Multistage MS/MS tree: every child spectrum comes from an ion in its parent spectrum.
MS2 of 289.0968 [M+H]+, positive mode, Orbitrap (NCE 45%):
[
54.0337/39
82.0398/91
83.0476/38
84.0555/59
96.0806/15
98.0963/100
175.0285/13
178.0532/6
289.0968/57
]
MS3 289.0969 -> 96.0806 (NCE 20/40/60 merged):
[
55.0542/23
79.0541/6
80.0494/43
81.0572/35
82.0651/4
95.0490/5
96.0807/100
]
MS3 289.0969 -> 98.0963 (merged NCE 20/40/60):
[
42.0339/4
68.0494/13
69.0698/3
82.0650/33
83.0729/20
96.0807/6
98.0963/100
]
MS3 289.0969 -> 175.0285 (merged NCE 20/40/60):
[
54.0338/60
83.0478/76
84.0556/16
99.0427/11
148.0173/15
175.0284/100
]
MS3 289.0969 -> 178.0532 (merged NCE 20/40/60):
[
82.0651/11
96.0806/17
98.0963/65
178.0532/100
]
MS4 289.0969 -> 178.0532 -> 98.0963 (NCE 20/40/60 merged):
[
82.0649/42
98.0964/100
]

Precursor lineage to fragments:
C10H17N4O4S+ -(C4H7N3O4S)-> C6H10N+
C10H17N4O4S+ -(C4H5N3O4S)-> C6H12N+
C10H17N4O4S+ -(C6H10O2)-> C4H7N4O2S+
C10H17N4O4S+ -(C4H5N3O)-> C6H12NO3S+ -(O3S)-> C6H12N+
{"formula": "C10H16N4O4S", "smiles": "O=S(=O)(c1cnnn1C)N1CCC(C)(C)C1C(=O)O"}
